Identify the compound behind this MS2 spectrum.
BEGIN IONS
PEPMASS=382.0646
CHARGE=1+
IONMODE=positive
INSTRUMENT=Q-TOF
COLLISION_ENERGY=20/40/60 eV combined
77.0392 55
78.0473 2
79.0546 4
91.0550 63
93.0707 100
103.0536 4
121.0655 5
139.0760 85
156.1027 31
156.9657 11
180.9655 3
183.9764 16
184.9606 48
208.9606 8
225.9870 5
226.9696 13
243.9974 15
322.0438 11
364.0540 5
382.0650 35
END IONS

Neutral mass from [M+H]+: 382.0646 - 1.0073 = 381.0573 Da.
Allowing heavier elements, C17H20BrNO4 fits at -0.6 ppm (RDBE 8).
Fragment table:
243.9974 C9H11BrNO2+, loss of C8H10O2
183.9764 C7H7BrN+, loss of C10H14O4
156.1027 C8H14NO2+, loss of C9H7BrO2
139.0760 C8H11O2+, loss of C9H10BrNO2
93.0707 C7H9+, loss of C10H12BrNO4
91.0550 C7H7+, loss of C10H14BrNO4; benzyl/tropylium
77.0392 C6H5+, loss of C11H16BrNO4; phenyl
Record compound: 3-(4-bromophenyl)-3-({6-oxaspiro[2.5]octan-1-yl}formamido)propanoic acid [C17H20BrNO4] O=C(O)CC(NC(=O)C1CC12CCOCC2)c1ccc(Br)cc1
